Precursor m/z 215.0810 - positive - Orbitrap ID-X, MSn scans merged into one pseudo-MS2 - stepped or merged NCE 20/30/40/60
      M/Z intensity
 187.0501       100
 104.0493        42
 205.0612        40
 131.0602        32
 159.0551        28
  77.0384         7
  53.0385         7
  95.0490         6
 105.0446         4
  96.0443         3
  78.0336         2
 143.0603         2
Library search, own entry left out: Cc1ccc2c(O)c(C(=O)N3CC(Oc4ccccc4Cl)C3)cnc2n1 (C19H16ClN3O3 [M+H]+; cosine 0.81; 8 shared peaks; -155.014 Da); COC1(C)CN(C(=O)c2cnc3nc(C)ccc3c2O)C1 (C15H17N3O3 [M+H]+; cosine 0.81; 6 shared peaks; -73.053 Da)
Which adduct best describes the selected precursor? [M+H-H2O]+
Molecular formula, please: C12H12N2O3
Formula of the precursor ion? C12H11N2O2+
Main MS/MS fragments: 187.0501 C10H7N2O2+; 159.0551 C9H7N2O+; 131.0602 C8H7N2+
Which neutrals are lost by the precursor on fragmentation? C2H4 (ethylene) to 187.0501
Class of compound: Naphthyridines
Please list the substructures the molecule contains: carboxylic acid; pyridine
Structure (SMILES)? CCn1cc(C(=O)O)c(=O)c2ccc(C)nc21
Exam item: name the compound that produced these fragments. nalidixic acid
Which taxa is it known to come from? Phaseolus vulgaris
